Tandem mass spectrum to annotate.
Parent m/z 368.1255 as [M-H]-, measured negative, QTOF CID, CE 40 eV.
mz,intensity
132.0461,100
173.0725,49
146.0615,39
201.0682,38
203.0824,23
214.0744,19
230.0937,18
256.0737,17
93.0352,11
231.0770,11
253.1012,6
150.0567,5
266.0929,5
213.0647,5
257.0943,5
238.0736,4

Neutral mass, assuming [M-H]-: 368.1255 + 1.0073 = 369.1328 Da.
Formula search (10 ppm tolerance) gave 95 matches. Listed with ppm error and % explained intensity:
C19H19N3O5 +0.8 ppm, 100%
C12H19N9O3S -1.0 ppm, 99%
C13H20N7O4P +3.6 ppm, 99%
Top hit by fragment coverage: C19H19N3O5 [+0.8 ppm, RDBE 12]
Candidate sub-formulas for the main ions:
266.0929 C15H12N3O2-, loss of C4H6O3
230.0937 C12H12N3O2-, loss of C7H6O3
203.0824 C11H11N2O2-, loss of C8H7NO3
201.0682 C11H9N2O2-, loss of C8H9NO3
173.0725 C10H9N2O-, loss of C9H9NO4
150.0567 C8H8NO2-, loss of C11H10N2O3
132.0461 C8H6NO-, loss of C11H12N2O4
93.0352 C6H5O-, loss of C13H13N3O4
Fragment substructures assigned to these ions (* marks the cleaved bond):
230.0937 *N(C)C(=O)c1cc(C2CC2)nc2onc(C)c12
203.0824 *C(=O)c1cc(C2CC2)nc2onc(C)c12
201.0682 *C(=O)c1cc(C2CC2)nc2onc(C)c12
173.0725 *c1cc(C2CC2)nc2onc(C)c12
The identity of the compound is Cc1oc(CN(C)C(=O)c2cc(C3CC3)nc3onc(C)c23)cc1C(=O)O, formula C19H19N3O5.
